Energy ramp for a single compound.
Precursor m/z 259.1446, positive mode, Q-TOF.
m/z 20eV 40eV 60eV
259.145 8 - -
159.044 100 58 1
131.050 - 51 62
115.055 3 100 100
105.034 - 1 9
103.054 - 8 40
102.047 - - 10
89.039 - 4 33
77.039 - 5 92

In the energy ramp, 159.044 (C10H7O2+) starts as the base peak and 115.055 (C9H7+) ends as it.
Determine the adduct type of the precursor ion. [M+H]+
What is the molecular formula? C15H18N2O2
In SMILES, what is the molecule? CN1CCN(C(=O)C2=Cc3ccccc3OC2)CC1
